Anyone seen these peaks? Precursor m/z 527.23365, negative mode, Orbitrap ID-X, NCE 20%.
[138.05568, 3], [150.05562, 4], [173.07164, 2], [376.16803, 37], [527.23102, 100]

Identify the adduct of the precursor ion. [M-H]-. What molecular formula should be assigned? C27H36N4O5S. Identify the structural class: Organoheterocyclic compounds > Indoles and derivatives > Indolecarboxylic acids and derivatives. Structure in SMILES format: CCS(=O)(=O)N1CCC(C(C)n2c(C)c(C(=O)NCc3c(OC)cc(C)[nH]c3=O)c3ccccc32)CC1.
